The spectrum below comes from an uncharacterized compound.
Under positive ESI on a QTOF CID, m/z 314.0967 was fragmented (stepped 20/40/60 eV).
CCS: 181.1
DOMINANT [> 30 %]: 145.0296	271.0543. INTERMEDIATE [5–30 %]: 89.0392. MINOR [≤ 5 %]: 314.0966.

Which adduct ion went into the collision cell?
[M+H]+
Chemical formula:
C16H15N3O2S
Unsaturation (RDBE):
11
Please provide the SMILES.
c1ccc2oc(C(=O)Nc3nc4c(s3)CN(C)CC4)cc2c1
